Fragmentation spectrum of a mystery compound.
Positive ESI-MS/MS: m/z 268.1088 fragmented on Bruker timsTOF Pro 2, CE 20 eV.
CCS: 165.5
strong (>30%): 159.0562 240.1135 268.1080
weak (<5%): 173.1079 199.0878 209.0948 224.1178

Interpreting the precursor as [M+H-NH3]+ gives M = 268.1088 + 16.0193, i.e. 284.1281 Da.
25 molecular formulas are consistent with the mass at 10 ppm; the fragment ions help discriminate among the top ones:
C12H17FN4O3 -1.4 ppm, 100%
C7H18ClFN8O +1.6 ppm, 96%
C15H16N4O2 +2.6 ppm, 100%
C13H21N2O3P -3.2 ppm, 100%
C14H21ClN2O2 -3.8 ppm, 100%
Coverage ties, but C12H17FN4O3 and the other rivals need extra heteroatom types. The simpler C15H16N4O2 is right (+2.6 ppm; RDBE 10).
Consistent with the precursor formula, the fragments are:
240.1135 C14H14N3O+, loss of carbon monoxide (CO)
224.1178 C14H14N3+, loss of CO2
199.0878 C12H11N2O+, loss of C3H3NO
159.0562 C9H7N2O+, loss of C6H7NO
Assign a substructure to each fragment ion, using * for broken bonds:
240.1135 *C12CC(CN1C(=O)c1nn(C)c3ccccc13)C2
159.0562 *C(=O)c1nn(C)c2ccccc12
All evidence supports C15H16N4O2 with the connectivity Cn1nc(C(=O)N2CC3CC2(C(N)=O)C3)c2ccccc21.
